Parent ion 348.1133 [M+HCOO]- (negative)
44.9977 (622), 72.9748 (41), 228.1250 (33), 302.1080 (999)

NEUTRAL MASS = 303.1154
CANDIDATE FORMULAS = C10H22FNO6S (-0.3 ppm), C14H17N5OS (-0.9 ppm), C12H19FN3O3P (+1.0 ppm), C16H18ClN3O (+4.1 ppm), C11H18FN5O2S (-4.7 ppm); 18 CHNOPSFCl formulas within 5 ppm
FORMULA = C14H17N5OS
FRAGMENTS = 302.1080 C14H16N5OS-, 72.9748 C2HOS-
NEUTRAL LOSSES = CH2O2 (formic acid from the adduct) to 302.1080
SMILES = CC(NC(=O)CSc1nc(N)cc(N)n1)c1ccccc1
NAME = 2-[(4,6-diaminopyrimidin-2-yl)sulfanyl]-N-(1-phenylethyl)acetamide
INSTRUMENT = Orbitrap ID-X
COLLISION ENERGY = NCE 15
